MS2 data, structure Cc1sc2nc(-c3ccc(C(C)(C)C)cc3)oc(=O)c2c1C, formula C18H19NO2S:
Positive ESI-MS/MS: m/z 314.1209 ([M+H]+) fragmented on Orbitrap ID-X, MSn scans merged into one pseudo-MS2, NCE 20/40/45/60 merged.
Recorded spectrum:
m_z: [57.0699, 77.0385, 79.0542, 90.0464, 91.0541, 95.0491, 103.0542, 105.0698, 115.0542, 117.0699, 118.0776, 146.0725, 161.0960, 172.0869, 314.1205]
height: [5, 5, 5, 4, 20, 4, 7, 20, 4, 15, 23, 13, 100, 3, 46]
annotation: ["C4H9+", "C6H5+", "C6H7+", null, null, null, null, null, "C9H7+", "C9H9+", "C9H10+", null, null, null, "C18H20NO2S+"]
